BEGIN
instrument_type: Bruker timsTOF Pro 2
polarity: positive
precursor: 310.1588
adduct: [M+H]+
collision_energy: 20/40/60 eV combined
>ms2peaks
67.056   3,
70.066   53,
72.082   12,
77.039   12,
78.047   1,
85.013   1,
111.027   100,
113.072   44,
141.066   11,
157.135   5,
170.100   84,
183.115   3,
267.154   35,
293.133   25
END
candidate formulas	C23H19N (-0.7 ppm), C15H23N3O2S (+1.4 ppm), C12H21F6NO (-3.9 ppm); 26 CHNOPSFCl formulas within 10 ppm
formula	C15H23N3O2S
smiles	O=C(C1CCCN1C(N)=O)N(CCC)CCc1cccs1
